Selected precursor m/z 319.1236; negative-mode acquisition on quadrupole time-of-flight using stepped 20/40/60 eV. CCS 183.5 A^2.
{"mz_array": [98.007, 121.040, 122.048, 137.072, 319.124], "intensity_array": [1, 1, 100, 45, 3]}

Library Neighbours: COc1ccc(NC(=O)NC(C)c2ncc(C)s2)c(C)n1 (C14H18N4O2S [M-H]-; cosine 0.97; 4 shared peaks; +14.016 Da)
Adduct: [M-H]-
Candidate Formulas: C15H26ClO3P (+0.2 ppm), C15H20N4O2S (+0.6 ppm), C8H23ClFN6O2P (+5.0 ppm), C14H22ClF5 (-6.7 ppm); 48 CHNOPSFCl formulas within 10 ppm
Formula: C15H20N4O2S
Groups: methoxy, urea, pyridine, thiazole
Smiles: COc1ccc(NC(=O)NC(C)(C)c2nc(C)cs2)c(C)n1
